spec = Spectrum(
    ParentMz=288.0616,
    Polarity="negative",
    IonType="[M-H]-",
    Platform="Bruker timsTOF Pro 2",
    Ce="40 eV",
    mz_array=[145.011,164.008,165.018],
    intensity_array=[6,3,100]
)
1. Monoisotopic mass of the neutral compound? 289.0685
2. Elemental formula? C14H12FN3OS
3. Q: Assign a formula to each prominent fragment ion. 165.018 C9H6FS-; 145.011 C9H5S-
4. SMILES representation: Cc1c(C(=O)NCc2ncc[nH]2)sc2cccc(F)c12
5. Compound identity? 4-fluoro-N-[(1H-imidazol-2-yl)methyl]-3-methyl-1-benzothiophene-2-carboxamide
